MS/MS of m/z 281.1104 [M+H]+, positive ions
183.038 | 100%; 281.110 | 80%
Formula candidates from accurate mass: C9H12N8O3 (-0.4 ppm), C17H16N2S (-1.1 ppm), C9H20N4O2S2 (+1.3 ppm), C14H14F2N2O2 (+2.8 ppm); 28 CHNOPSFCl formulas within 10 ppm. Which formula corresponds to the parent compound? C14H14F2N2O2. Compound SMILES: O=c1c2cc(F)c(F)cc2ncn1CC1(O)CCCC1. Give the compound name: 6,7-difluoro-3-[(1-hydroxycyclopentyl)methyl]-3,4-dihydroquinazolin-4-one. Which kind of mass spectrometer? Bruker timsTOF Pro 2. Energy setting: 20 eV.
